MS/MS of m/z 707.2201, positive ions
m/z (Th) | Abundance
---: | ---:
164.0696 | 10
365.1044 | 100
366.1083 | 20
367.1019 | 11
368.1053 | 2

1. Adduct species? [2M+Na]+
2. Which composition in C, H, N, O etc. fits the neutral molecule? C16H20ClFN2O3
3. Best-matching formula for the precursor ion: C32H40Cl2F2N4NaO6+
4. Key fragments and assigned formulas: 164.0696 C9H10NO2+
5. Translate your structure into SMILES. OC1(C(=O)N(C)Cc2c(F)cccc2Cl)CCCN(C(C)=O)C1
6. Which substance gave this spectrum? 1-acetyl-N-[(2-chloro-6-fluorophenyl)methyl]-3-hydroxy-N-methylpiperidine-3-carboxamide
7. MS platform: Bruker timsTOF Pro 2
8. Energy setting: 40 eV
9. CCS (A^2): 243.3
